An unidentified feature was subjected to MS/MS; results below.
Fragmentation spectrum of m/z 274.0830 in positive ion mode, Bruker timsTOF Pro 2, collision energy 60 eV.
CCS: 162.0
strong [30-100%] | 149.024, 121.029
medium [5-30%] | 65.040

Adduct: [M+H]+
Computed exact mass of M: 273.0750
Calculated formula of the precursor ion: C13H12N3O4+
Main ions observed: 149.024 C8H5O3+; 121.029 C7H5O2+; 65.040 C5H5+
State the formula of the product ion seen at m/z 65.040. C5H5+
The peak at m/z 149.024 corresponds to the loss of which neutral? C5H7N3O
Chemical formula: C13H11N3O4
Count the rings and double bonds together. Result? 10
Detected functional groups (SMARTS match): amide; benzene ring; pyrimidine
Inferred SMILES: O=c1nc(NC(=O)c2ccc3c(c2)OCO3)cc(C)[nH]1
Q: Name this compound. N-(6-methyl-2-oxo-1,2-dihydropyrimidin-4-yl)-1,3-dioxaindane-5-carboxamide
